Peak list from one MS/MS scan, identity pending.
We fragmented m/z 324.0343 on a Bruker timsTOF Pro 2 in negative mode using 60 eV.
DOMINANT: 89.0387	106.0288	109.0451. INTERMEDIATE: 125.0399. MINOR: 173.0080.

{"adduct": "[M-H]-", "formula": "C14H12FNO5S", "smiles": "Cc1cc(F)cc(S(=O)(=O)Nc2ccc(C(=O)O)cc2O)c1"}
